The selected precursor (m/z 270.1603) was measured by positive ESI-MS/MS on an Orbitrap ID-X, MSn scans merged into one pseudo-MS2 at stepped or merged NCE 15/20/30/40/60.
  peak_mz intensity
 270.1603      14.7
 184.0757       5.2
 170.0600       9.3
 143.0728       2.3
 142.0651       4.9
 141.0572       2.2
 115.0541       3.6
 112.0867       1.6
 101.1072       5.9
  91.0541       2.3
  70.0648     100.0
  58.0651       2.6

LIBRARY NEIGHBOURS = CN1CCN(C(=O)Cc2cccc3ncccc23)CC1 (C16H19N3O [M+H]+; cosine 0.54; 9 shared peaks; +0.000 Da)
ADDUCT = [M+H]+
FORMULA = C16H19N3O
FRAGMENTS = 184.0757 C12H10NO+, 170.0600 C11H8NO+, 70.0648 C4H8N+
SMILES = c1ccc2c(c1)CCC2Cc1nc(C2CCCN2)no1
